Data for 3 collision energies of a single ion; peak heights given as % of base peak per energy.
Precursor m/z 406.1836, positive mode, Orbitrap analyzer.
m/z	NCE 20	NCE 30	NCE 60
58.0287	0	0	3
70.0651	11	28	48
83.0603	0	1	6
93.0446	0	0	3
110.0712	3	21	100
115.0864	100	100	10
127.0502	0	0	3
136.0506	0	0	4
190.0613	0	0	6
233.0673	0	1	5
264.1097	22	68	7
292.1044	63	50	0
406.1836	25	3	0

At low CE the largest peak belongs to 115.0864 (C5H11N2O+); by high CE, 110.0712 (C5H8N3+) is largest.
{"adduct": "[M+H]+", "fragments": "292.1044 C12H14N5O4+, 264.1097 C11H14N5O3+, 115.0864 C5H11N2O+, 110.0712 C5H8N3+, 70.0651 C4H8N+", "formula": "C17H23N7O5", "smiles": "CN1C(=O)CC(C(=O)NC(Cc2cnc[nH]2)C(=O)N2CCCC2C(N)=O)NC1=O", "name": "Taltirelin"}
